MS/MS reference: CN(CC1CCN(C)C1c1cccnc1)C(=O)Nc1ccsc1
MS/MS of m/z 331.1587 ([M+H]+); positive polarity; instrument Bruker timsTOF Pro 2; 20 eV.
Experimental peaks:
m/e,height
206.1660,100
331.1598,31
163.1238,28
175.1239,15
173.1082,9
232.1455,3
169.0441,3
CCS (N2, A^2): 180.8
